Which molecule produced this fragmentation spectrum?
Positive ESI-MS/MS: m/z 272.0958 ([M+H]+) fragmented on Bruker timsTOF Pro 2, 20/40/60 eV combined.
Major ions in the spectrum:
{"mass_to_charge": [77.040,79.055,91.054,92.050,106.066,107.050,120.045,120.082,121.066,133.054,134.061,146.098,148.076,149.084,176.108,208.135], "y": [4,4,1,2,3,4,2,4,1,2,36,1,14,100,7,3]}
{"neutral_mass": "271.0878", "precursor_ion": "C12H18NO4S+", "fragments": "149.084 C9H11NO+; 148.076 C9H10NO+; 134.061 C8H8NO+; 120.082 C8H10N+; 107.050 C7H7O+; 79.055 C6H7+; 77.040 C6H5+", "formula": "C12H17NO4S", "smiles": "COCCS(=O)(=O)N1CCOc2cc(C)ccc21"}
